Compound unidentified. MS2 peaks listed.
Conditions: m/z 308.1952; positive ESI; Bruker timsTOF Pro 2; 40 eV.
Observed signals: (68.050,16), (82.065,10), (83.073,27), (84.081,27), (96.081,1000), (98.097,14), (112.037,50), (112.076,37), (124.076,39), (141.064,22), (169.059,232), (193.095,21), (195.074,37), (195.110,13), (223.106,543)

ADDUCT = [M+H]+
NEUTRAL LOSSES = C5H11N (piperidine) to 223.106
FORMULA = C14H24F3N3O
SMILES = FC(F)(F)CNC(=O)CN1CCCC1CN1CCCCC1
